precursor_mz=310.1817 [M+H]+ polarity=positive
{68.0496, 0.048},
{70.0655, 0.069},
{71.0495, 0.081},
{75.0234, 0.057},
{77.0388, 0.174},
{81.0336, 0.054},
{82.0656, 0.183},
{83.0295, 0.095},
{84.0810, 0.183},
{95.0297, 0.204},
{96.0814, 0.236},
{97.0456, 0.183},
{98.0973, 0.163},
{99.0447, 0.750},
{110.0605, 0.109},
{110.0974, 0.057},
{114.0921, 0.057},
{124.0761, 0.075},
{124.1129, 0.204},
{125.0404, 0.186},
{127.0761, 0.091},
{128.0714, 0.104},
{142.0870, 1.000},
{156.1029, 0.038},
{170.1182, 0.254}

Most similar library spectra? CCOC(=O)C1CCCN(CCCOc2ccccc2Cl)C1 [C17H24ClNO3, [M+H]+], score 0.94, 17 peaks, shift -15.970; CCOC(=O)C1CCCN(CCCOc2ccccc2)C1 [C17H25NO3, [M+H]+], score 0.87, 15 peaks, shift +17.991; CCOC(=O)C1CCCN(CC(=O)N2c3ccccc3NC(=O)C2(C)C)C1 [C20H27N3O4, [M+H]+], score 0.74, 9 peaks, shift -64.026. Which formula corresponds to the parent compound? C17H24FNO3. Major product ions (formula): 170.1182 C9H16NO2+, 142.0870 C7H12NO2+, 124.1129 C8H14N+, 99.0447 C5H7O2+, 96.0814 C6H10N+. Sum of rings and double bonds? 6. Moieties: ester, tertiary amine, benzene ring, piperidine, aryl fluoride. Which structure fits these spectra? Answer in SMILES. CCOC(=O)C1CCCN(CCCOc2ccccc2F)C1. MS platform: Bruker timsTOF Pro 2. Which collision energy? 60 eV. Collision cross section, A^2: 173.4.
